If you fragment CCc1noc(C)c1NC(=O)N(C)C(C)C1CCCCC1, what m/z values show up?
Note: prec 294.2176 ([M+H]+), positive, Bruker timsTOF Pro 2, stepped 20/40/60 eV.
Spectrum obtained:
69.070/0.28 <C5H9+>
72.045/0.06
111.118/1.00 <C8H15+>
168.139/0.03 <C10H18NO+>
294.218/0.27 <C16H28N3O2+>
CCS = 173.8
